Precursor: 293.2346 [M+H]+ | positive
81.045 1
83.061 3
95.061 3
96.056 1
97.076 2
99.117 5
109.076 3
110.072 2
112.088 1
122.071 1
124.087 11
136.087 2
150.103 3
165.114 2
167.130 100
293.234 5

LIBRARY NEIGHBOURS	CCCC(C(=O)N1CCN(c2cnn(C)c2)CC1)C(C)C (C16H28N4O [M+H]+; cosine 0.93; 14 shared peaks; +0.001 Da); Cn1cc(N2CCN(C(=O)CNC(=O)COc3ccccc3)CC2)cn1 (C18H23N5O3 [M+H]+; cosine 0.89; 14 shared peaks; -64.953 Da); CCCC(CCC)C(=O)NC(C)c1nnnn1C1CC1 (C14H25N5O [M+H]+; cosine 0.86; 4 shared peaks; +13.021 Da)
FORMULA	C16H28N4O
FRAGMENTS	167.130 C8H15N4+; 150.103 C8H12N3+; 124.087 C6H10N3+; 99.117 C7H15+; 83.061 C4H7N2+
SMILES	CCCC(CCC)C(=O)N1CCN(c2cnn(C)c2)CC1
INSTRUMENT	Bruker timsTOF Pro 2
COLLISION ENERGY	20/40/60 eV combined
CCS	178.3
